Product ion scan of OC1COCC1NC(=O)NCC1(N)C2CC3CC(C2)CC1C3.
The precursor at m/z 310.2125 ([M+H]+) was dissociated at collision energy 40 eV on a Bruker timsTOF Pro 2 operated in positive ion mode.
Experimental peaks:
minor: [91.055,147.118]
moderate: [119.086,293.187]
major: [164.144]
Ion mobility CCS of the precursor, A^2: 175.1
